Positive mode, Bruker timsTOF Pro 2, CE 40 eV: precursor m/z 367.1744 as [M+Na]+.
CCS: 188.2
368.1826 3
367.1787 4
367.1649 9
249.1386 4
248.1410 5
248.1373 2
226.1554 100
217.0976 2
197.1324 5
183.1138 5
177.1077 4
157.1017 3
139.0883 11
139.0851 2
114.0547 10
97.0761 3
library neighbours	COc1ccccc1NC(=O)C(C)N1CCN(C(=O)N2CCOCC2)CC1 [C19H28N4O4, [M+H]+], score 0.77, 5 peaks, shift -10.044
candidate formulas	C18H24N4O3 (+1.0 ppm), C11H24N10OS (-1.0 ppm), C12H26F2N4O5 (-5.7 ppm), C16H23F3N4O (+8.1 ppm); 43 CHNOPSFCl formulas within 10 ppm
formula	C18H24N4O3
fragments	226.1554 C11H20N3O2+; 139.0883 C7H11N2O+; 114.0547 C5H8NO2+; 97.0761 C5H9N2+
rdbe	9
groups	tertiary amine, urea, benzene ring, piperazine, morpholine
smiles	C1CN(C(C)c2nc3ccccc3o2)CCN1C(=O)N1CCOCC1
name	2-{1-[4-(morpholine-4-carbonyl)piperazin-1-yl]ethyl}-1,3-benzoxazole
